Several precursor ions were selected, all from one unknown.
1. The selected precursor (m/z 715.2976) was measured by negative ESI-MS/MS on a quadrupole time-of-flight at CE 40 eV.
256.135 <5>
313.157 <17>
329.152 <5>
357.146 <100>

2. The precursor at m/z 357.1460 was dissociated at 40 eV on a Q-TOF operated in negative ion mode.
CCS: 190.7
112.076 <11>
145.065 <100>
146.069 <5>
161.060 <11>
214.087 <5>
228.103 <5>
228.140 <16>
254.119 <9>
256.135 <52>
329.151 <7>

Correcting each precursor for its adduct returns 358.1524 from 715.2976 as [2M-H]-, 358.1533 from 357.1460 as [M-H]-.
{"formula": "C19H22N2O5", "fragments": "from the [2M-H]- precursor, 357.146 C19H21N2O5-, 329.152 C18H21N2O4-, 313.157 C18H21N2O3-, 256.135 C16H18NO2-", "name": "(2S,5S)-1-(5,6-dimethyl-1-benzofuran-3-carbonyl)-5-(methylcarbamoyl)piperidine-2-carboxylic acid", "smiles": "CNC(=O)C1CCC(C(=O)O)N(C(=O)c2coc3cc(C)c(C)cc23)C1"}
